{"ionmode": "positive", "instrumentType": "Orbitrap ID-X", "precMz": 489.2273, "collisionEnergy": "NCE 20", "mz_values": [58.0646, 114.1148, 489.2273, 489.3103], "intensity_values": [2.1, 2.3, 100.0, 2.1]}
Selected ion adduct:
[M+H]+
exact_mass_neutral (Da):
488.2206
Determine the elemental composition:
C23H32N6O4S
Rings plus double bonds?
11
Functional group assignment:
tertiary amine; sulfonamide; benzene ring; piperazine; imidazole
Please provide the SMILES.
CCCc1nc(C)c2c(=O)nc(-c3cc(S(=O)(=O)N4CCN(CC)CC4)ccc3OCC)[nH]n12
